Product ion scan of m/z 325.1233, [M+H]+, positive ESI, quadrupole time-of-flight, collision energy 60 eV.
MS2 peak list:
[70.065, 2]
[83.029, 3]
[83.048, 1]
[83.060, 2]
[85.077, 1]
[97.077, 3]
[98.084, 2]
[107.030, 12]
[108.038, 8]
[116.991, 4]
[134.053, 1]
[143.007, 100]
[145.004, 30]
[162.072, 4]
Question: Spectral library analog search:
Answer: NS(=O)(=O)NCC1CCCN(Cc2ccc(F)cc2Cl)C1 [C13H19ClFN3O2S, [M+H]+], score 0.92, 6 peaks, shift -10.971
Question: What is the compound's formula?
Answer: C15H18ClFN4O
Question: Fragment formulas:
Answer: 162.072 C10H9FN+, 143.007 C7H5ClF+, 108.038 C7H5F+, 107.030 C7H4F+
Question: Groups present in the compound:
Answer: tertiary amine; benzene ring; piperazine; aryl fluoride; aryl chloride
Question: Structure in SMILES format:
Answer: c1c(F)ccc(CN2CCN(Cc3noc(C)n3)CC2)c1Cl
